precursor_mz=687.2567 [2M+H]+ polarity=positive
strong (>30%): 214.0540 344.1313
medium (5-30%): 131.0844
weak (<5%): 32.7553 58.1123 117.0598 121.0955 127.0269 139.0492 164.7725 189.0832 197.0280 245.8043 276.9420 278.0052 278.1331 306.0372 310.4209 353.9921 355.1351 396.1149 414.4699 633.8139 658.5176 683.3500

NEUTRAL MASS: 343.1242
FORMULA: C19H21NO3S
PRECURSOR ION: C38H43N2O6S2+
SMILES: Cc1ccc(S(C)(=O)=O)cc1C(=O)NC1(C)Cc2ccccc2C1
INSTRUMENT: Bruker timsTOF Pro 2
COLLISION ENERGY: 20/40/60 eV combined
CCS: 247.2
